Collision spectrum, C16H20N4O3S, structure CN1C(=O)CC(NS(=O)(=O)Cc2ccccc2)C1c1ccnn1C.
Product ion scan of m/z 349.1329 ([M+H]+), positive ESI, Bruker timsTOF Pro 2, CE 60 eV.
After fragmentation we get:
65.039; 2%
83.061; 11% = C4H7N2+
91.055; 100% = C7H7+
95.061; 7% = C5H7N2+
96.068; 3% = C5H8N2+
110.072; 5% = C5H8N3+
111.056; 2% = C5H7N2O+
119.061; 4% = C7H7N2+
124.087; 11% = C6H10N3+
CCS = 179.0
